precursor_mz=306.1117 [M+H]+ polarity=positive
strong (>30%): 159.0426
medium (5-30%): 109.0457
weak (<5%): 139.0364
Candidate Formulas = C14H15F4NO2 (+1.7 ppm), C8H20FN3O6S (-4.1 ppm), C7H21ClN5O4P (+8.0 ppm), C20H13F2N (+9.2 ppm); 47 CHNOPSFCl formulas within 10 ppm
Formula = C14H15F4NO2
Precursor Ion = C14H16F4NO2+
Smiles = O=C(O)C1(CF)CCN(Cc2cccc(C(F)(F)F)c2)C1
Instrument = Bruker timsTOF Pro 2
Collision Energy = 40 eV
Ccs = 165.8
